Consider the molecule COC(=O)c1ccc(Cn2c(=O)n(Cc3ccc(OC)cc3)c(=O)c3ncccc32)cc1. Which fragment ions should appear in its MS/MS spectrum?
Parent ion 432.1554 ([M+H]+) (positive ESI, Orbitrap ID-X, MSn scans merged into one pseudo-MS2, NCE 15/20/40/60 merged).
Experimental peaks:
strong (>30%): 78.046 [C6H6+] 121.065 [C8H9O+]
medium (5-30%): 51.023 52.031 65.038 [C5H5+] 77.038 [C6H5+] 91.054 [C7H7+] 95.049 [C6H7O+] 432.155 [C24H22N3O5+]
weak (<5%): 105.045 106.041 [C7H6O+]
